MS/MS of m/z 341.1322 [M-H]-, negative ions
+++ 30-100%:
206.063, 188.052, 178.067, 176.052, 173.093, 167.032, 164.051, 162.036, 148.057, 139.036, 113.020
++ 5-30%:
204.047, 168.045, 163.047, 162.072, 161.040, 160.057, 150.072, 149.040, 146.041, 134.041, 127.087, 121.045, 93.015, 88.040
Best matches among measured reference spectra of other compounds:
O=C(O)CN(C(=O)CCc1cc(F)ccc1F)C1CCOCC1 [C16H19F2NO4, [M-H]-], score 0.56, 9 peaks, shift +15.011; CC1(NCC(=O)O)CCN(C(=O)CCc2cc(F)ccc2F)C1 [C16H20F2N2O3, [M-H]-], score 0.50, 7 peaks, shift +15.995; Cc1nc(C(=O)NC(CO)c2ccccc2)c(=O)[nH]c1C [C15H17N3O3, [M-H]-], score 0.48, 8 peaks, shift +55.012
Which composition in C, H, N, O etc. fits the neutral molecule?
C16H20F2N2O4
Molecular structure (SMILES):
CN(CC(=O)O)C1CN(C(=O)CCc2cc(F)ccc2F)CC1O
Identify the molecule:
2-{[(4R)-1-[3-(2,5-difluorophenyl)propanoyl]-4-hydroxypyrrolidin-3-yl](methyl)amino}acetic acid
Which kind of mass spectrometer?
Bruker timsTOF Pro 2
CE:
40 eV
CCS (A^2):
183.6
